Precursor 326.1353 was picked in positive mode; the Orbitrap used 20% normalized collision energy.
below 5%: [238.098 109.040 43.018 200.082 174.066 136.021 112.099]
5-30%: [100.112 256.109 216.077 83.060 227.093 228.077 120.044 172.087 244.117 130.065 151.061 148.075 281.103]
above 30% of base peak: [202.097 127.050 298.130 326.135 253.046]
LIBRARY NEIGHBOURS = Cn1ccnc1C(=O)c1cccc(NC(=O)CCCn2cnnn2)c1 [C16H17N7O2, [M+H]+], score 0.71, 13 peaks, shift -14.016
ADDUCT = [M+H]+
CANDIDATE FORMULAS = C20H17F2NO (+0.6 ppm), C13H25FNO3PS (+1.1 ppm), C14H19N3O6 (+2.0 ppm), C15H15N7O2 (-2.2 ppm), C8H20FN9S2 (+4.0 ppm); 23 CHNOPSFCl formulas within 5 ppm
FORMULA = C15H15N7O2
SMILES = Cn1ccnc1C(=O)c1ccc(NC(=O)CCn2cnnn2)cc1
